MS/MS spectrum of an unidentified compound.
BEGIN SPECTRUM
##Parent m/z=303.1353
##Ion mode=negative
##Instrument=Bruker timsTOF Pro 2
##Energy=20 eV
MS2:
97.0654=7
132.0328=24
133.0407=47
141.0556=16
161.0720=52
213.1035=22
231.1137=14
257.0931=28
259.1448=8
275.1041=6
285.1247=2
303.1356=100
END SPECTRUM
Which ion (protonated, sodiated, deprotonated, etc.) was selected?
[M-H]-
From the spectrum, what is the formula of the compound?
C16H20N2O4
Q: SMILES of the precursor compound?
CCOc1ccc(C#N)cc1NC(=O)CC(C)(C)CC(=O)O
